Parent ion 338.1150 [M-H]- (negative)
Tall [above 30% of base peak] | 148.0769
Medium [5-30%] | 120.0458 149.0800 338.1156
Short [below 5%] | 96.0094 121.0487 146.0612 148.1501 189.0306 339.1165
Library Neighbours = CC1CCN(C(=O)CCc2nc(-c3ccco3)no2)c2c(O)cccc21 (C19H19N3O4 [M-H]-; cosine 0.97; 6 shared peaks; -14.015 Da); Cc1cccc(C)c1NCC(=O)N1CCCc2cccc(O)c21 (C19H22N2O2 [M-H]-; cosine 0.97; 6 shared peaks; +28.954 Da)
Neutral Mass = 339.1219
Candidate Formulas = C18H17N3O4 (+1.1 ppm), C13H17F4N3O3 (+4.9 ppm), C10H19ClF5N5 (-7.8 ppm), C18H18ClN5 (-8.2 ppm); 61 CHNOPSFCl formulas within 10 ppm
Formula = C18H17N3O4
Groups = amide, phenol, benzene ring, furan
Smiles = c1occc1-c1noc(CCC(=O)N2CCCc3cccc(O)c32)n1
Name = 3-[3-(furan-3-yl)-1,2,4-oxadiazol-5-yl]-1-(8-hydroxy-1,2,3,4-tetrahydroquinolin-1-yl)propan-1-one
Instrument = Bruker timsTOF Pro 2
Collision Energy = 20/40/60 eV combined
Ccs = 185.1
